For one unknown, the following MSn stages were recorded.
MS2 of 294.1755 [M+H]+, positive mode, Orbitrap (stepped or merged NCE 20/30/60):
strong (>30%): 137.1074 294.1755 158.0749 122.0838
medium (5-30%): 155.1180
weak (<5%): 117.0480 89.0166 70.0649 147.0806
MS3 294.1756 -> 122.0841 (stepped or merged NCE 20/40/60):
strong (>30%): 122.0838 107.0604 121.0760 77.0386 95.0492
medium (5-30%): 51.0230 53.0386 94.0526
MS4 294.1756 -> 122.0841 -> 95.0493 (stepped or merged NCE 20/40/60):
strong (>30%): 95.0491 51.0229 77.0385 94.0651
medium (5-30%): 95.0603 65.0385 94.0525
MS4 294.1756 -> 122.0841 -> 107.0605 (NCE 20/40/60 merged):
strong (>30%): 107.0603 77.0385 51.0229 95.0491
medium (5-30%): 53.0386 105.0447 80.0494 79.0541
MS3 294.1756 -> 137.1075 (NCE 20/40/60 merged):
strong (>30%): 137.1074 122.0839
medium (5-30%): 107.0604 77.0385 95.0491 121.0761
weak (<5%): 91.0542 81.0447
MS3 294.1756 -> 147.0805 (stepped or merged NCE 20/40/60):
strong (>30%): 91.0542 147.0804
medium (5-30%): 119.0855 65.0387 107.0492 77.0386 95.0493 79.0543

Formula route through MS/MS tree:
C14H24N5S+ -(C7H14N3S)-> C7H10N2+ -(CH3)-> C6H7N2+
C14H24N5S+ -(C6H11N3S)-> C8H13N2+
FORMULA: C14H23N5S
SMILES: CCCc1nsc(N(C)Cc2cc(C(C)(C)C)n[nH]2)n1
